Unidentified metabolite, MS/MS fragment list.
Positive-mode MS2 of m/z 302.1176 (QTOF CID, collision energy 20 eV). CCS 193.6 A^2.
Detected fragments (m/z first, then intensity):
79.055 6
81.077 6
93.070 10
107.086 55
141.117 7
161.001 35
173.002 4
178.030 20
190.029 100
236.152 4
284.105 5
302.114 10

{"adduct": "[M+H]+", "neutral_losses": "H2O (water) to 284.105", "formula": "C12H19N3O4S", "smiles": "Cc1onc(N)c1S(=O)(=O)NCCC1CC2CCC1O2"}
